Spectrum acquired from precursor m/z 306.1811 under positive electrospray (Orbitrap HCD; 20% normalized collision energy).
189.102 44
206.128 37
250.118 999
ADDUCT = [M+H]+
FORMULA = C16H23N3O3
PRECURSOR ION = C16H24N3O3+
FRAGMENTS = 250.118 C12H16N3O3+; 206.128 C11H16N3O+; 189.102 C11H13N2O+
SMILES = O(C(=O)N1CC(Cn2nc(C3CC3)ccc2=O)C1)C(C)(C)C
